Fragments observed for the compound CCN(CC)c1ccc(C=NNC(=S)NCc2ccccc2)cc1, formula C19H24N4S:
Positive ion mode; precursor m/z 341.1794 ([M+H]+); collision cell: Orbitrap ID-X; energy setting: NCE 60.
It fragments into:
131.060 75
133.076 205
134.096 81
147.092 141
149.120 999
161.107 264
175.123 251
